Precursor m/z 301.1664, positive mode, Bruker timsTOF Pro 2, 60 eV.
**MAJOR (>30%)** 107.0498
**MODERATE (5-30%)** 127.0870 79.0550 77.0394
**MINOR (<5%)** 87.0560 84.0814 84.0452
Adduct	[M+H]+
Formula	C16H20N4O2
Fragments	127.0870 C6H11N2O+; 107.0498 C7H7O+; 77.0394 C6H5+
Diagnostic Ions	107.0498 = hydroxybenzyl; 77.0394 = phenyl
Rdbe	9
Groups	phenol; urea; benzene ring; imidazole
Smiles	c1nccn1CCNC(=O)N(Cc1ccc(O)cc1)C1CC1
